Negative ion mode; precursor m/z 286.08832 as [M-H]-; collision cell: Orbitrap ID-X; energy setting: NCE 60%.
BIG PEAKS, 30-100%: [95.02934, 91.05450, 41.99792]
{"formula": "C16H14FNO3", "fragments": "41.99792 CNO-", "diagnostic_ions": "41.99792 = cyanate", "rdbe": "10", "smiles": "O=C(NC(Cc1ccccc1)C(=O)O)c1ccc(F)cc1"}
